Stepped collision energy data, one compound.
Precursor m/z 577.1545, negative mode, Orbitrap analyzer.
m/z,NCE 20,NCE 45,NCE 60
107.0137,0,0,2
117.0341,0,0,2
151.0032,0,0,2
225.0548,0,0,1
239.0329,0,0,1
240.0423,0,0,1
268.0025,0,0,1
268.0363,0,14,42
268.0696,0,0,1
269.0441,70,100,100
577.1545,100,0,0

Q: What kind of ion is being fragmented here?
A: [M-H]-
Q: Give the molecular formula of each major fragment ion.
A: 268.0363 C15H8O5-
Q: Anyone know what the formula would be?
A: C27H30O14
Q: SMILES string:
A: O1C(C)C(O)C(O)C(O)C1Oc1ccc(-c2cc(=O)c3c(O)cc(OC4OC(CO)C(O)C(O)C4O)cc3o2)cc1
